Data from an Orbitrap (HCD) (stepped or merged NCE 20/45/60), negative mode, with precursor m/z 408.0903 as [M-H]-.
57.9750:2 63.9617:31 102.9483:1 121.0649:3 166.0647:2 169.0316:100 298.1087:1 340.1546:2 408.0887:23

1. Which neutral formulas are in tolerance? C22H19NO5S (-2.0 ppm), C11H20F4N5O3PS (+3.7 ppm), C19H21Cl2N3O3 (+3.9 ppm), C12H28NO8PS2 (-4.4 ppm); 98 CHNOPSFCl formulas within 5 ppm
2. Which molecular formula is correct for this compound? C22H19NO5S
3. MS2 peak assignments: 169.0316 C8H9O2S-, 63.9617 O2S-
4. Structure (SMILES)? CCc1ccc(S(=O)(=O)Nc2cc3c(C(=O)O)c(C)oc3c3ccccc23)cc1
